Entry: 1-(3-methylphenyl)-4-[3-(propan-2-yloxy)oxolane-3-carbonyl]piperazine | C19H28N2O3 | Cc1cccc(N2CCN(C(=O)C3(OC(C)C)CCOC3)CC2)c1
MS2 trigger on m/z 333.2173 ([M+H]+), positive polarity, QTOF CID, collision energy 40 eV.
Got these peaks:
+++, >30% | 87.0439, 134.0968, 177.1392, 203.1180
++, 5-30% | 69.0335, 97.0284, 119.0726, 120.0804, 132.0814, 133.0890, 146.0968, 160.1124, 161.1100, 174.1160, 175.1230
+, <5% | 118.0654, 158.0969, 248.1283, 261.1610, 291.1695
